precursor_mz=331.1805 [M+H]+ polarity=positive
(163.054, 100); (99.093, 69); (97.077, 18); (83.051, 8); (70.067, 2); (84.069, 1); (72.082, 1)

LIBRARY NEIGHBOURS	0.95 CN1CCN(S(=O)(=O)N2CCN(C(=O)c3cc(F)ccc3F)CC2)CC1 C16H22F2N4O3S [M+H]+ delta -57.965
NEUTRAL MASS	330.1726
FORMULA	C14H26N4O3S
PRECURSOR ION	C14H27N4O3S+
FRAGMENTS	99.093 C5H11N2+, 97.077 C5H9N2+
NAME	1-(2-methylcyclopropanecarbonyl)-4-[(4-methylpiperazin-1-yl)sulfonyl]piperazine
SMILES	CC1CC1C(=O)N1CCN(S(=O)(=O)N2CCN(C)CC2)CC1
INSTRUMENT	Bruker timsTOF Pro 2
COLLISION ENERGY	40 eV
CCS	169.9
